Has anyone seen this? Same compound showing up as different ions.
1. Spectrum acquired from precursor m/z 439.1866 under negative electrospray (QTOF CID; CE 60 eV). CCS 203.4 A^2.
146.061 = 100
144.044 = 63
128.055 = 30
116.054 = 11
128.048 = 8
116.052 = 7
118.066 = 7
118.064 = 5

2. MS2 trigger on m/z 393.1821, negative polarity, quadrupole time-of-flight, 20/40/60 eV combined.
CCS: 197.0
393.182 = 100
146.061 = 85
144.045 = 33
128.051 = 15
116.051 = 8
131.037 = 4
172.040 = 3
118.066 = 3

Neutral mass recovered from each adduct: 394.1884 from 439.1866 as [M+HCOO]-, 394.1894 from 393.1821 as [M-H]-.
FORMULA	C23H26N2O4
FRAGMENTS	from the [M+HCOO]- precursor, 146.061 C9H8NO-; 144.044 C9H6NO-; 118.066 C8H8N-; 116.052 C8H6N-
SMILES	O=C1CC(C(=O)NCc2ccc(COC3CCOCC3)cc2)c2ccccc2N1
